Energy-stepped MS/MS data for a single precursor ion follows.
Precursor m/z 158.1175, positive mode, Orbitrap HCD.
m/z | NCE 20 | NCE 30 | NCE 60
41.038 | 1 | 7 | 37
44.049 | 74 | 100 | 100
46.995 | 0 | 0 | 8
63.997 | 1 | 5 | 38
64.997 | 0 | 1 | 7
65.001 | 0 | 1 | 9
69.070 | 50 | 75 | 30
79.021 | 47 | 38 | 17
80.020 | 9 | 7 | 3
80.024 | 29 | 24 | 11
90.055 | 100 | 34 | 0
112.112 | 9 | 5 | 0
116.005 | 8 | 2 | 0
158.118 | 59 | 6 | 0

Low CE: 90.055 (C3H8NO2+) most intense. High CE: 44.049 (C2H6N+) most intense.
1. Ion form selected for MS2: [M+H]+
2. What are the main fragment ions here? 90.055 C3H8NO2+, 69.070 C5H9+, 44.049 C2H6N+, 41.038 C3H5+
3. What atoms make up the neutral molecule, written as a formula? C8H15NO2
4. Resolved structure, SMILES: CC(NC1CCCC1)C(=O)O
